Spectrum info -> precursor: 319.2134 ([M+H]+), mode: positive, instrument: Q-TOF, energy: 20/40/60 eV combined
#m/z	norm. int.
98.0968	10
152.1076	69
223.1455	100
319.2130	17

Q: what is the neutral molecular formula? C17H26N4O2. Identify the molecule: 5-{2-[(3,5-dimethyl-1H-pyrazol-1-yl)methyl]piperidine-1-carbonyl}piperidin-2-one. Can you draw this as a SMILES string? Cc1cc(C)n(CC2CCCCN2C(=O)C2CCC(=O)NC2)n1.
